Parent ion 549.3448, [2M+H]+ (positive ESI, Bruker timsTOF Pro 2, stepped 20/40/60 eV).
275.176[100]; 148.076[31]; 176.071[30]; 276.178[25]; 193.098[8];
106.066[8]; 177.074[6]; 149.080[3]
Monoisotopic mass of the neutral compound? 274.1681. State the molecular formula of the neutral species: C16H22N2O2. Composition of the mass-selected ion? C32H45N4O4+. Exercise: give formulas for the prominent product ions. 275.176 C16H23N2O2+; 176.071 C10H10NO2+; 148.076 C9H10NO+. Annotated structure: CC(=O)Nc1ccc(CC(=O)NC2CCCCC2)cc1.
